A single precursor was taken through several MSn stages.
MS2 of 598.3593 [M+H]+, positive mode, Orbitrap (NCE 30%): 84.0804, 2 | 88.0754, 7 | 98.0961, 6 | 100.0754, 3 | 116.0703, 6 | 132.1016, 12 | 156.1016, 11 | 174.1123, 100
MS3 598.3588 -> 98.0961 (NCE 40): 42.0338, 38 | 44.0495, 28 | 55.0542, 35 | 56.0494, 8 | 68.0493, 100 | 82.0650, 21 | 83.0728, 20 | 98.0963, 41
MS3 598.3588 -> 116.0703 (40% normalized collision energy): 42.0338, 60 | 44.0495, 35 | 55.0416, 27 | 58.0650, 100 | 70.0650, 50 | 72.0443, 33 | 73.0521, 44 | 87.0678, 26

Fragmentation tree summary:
C31H52NO10+ -(C25H40O10)-> C6H12N+
C31H52NO10+ -(C26H42O8)-> C5H10NO2+
FORMULA: C31H51NO10
NAME: Mycaminosyltylonolide
SMILES: CCC1OC(=O)CC(O)C(C)C(OC2OC(C)C(O)C(N(C)C)C2O)C(CC=O)CC(C)C(=O)C=CC(C)=CC1CO
